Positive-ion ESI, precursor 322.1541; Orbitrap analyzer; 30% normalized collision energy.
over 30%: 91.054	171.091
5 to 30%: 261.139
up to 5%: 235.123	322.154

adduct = [M+H]+
precursor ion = C19H20N3O2+
formula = C19H19N3O2
groups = carbamate, benzene ring, imidazole
smiles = [nH]1c(-c2ccccc2)cnc1C(C)NC(=O)OCc1ccccc1
